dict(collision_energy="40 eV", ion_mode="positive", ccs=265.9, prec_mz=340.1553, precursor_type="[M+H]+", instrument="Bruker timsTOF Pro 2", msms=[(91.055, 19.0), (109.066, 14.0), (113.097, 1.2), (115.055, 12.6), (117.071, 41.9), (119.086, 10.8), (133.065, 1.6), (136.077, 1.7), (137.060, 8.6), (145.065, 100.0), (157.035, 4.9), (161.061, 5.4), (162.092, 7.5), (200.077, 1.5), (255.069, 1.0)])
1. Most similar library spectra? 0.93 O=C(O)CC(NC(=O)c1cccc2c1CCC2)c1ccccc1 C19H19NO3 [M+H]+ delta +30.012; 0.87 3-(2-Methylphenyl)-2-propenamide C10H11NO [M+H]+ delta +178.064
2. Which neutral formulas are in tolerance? C20H21NO4 (+2.8 ppm), C15H21F4NO3 (+6.7 ppm), C15H19F2N5O2 (-7.8 ppm), C10H22ClF4N5O (+9.2 ppm); 47 CHNOPSFCl formulas within 10 ppm
3. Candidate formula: C20H21NO4
4. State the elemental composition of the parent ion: C20H22NO4+
5. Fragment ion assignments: 145.065 C10H9O+, 117.071 C9H9+, 91.055 C7H7+
6. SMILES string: N(C(=O)c1cccc2c1CCC2)C(CC(=O)O)c1cccc(OC)c1
